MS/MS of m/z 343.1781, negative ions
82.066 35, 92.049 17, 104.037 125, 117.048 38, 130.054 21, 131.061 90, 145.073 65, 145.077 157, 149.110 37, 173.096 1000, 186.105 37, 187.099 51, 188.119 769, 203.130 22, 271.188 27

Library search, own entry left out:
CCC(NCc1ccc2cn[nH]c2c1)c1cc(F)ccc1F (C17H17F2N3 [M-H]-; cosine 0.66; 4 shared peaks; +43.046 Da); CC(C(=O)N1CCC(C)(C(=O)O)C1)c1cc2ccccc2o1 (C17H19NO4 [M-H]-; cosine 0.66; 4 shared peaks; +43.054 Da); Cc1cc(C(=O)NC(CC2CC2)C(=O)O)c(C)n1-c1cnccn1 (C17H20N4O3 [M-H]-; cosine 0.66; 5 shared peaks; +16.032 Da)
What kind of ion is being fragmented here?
[M-H]-
Predicted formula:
C18H24N4O3
Peak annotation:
188.119 C11H14N3-; 187.099 C10H11N4-; 186.105 C11H12N3-; 131.061 C8H7N2-; 82.066 C5H8N-
What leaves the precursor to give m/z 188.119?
C7H9NO3
Propose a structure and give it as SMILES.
Cc1nn(C)c2nc(C(C)C)cc(C(=O)NC3(C(=O)O)CCCC3)c12
Identity:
1-[1,3-dimethyl-6-(propan-2-yl)-1H-pyrazolo[3,4-b]pyridine-4-amido]cyclopentane-1-carboxylic acid
Instrument:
Bruker timsTOF Pro 2
Collision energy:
60 eV
Collision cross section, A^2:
193.2
